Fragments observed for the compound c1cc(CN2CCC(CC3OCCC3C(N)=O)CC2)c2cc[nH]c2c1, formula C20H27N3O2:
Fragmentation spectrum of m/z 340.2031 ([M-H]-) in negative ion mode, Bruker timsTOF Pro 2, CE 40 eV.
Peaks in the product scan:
84.0464	3	C4H6NO-
120.0584	3
129.0585	100	C9H7N-
164.1104	4
181.1353	19	C10H17N2O-
203.1163	3
204.1023	4
211.1466	8	C11H19N2O2-
267.1866	57	C18H23N2-
292.1820	5	C19H22N3-
297.1982	60	C19H25N2O-
310.1940	31	C19H24N3O-
322.1922	3	C20H24N3O-
340.2022	39	C20H26N3O2-
